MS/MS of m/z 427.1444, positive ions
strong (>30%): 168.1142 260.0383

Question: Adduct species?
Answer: [M+H]+
Question: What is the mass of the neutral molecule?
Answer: 426.1362
Question: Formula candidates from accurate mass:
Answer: C13H30Cl2FN4O4P (+1.3 ppm), C18H20F6N2O3 (-1.6 ppm), C21H22N4O4S (+2.2 ppm), C17H27FO9S (+2.7 ppm), C14H24F6N4S2 (+5.8 ppm); 227 CHNOPSFCl formulas within 10 ppm
Question: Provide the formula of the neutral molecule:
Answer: C21H22N4O4S
Question: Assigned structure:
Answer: Cc1noc(C2CCN(C(=O)c3c(NC(=O)c4ccco4)sc4c3CCC4)CC2)n1
Question: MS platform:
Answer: Bruker timsTOF Pro 2
Question: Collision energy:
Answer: 20 eV
Question: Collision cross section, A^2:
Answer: 205.2
